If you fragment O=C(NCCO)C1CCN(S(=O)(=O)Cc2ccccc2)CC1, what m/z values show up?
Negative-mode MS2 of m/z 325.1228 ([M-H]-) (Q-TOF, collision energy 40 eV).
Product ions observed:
77.040 / 61 C6H5-
78.974 / 703 HNO2S-
91.982 / 73 CH2NO2S-
169.097 / 1000 C8H13N2O2-
170.029 / 479 C7H8NO2S-
171.114 / 734 C8H15N2O2-
171.120 / 96
Collision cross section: 172.5
